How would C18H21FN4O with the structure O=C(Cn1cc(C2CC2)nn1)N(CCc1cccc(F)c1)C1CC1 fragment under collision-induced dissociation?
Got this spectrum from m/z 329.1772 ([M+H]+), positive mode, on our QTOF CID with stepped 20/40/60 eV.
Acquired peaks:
mz = 329.1780 intensity = 1.00; mz = 103.0545 intensity = 0.34; mz = 123.0608 intensity = 0.34; mz = 77.0388 intensity = 0.11; mz = 192.1187 intensity = 0.09; mz = 135.0608 intensity = 0.06; mz = 70.0653 intensity = 0.04; mz = 109.0452 intensity = 0.04; mz = 150.0706 intensity = 0.03; mz = 115.0547 intensity = 0.03; mz = 220.1134 intensity = 0.03; mz = 180.1190 intensity = 0.02; mz = 133.0453 intensity = 0.02; mz = 147.0605 intensity = 0.02
